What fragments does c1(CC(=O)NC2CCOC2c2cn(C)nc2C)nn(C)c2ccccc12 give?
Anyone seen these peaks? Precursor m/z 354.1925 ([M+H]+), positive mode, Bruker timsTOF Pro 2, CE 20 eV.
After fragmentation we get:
145.0770   8; 147.0927   3; 152.1191   8; 164.1188   100; 165.1145   13; 173.0717   11; 182.1295   34; 258.1246   46; 324.1838   7; 336.1829   30; 354.1933   15
CCS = 186.4
